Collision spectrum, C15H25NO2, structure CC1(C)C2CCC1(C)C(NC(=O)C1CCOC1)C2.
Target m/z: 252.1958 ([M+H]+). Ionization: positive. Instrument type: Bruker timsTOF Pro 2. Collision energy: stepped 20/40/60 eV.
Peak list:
-----
79.0546 0.19 C6H7+
81.0702 1.00 C6H9+
95.0862 0.24 C7H11+
99.0447 0.19 C5H7O2+
116.0714 0.46 C5H10NO2+
137.1333 0.46 C10H17+
252.1962 0.89 C15H26NO2+
-----
Ion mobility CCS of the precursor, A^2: 159.6
